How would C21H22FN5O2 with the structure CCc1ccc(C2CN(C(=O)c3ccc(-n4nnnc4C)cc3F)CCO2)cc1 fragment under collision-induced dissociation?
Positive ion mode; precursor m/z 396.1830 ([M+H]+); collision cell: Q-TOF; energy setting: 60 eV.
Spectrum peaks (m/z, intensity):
ProductMz | abundance (%) | label
----- | ----- | -----
251.096 | 7 | 
177.046 | 77 | 
149.052 | 100 | 
135.050 | 5 | C8H6FN+
129.045 | 6 | 
122.041 | 30 | C7H5FN+
109.045 | 11 | C7H6F+
108.025 | 62 | C6H3FN+
103.055 | 7 | 
102.035 | 4 | 
91.054 | 9 | C7H7+
81.014 | 5 | 
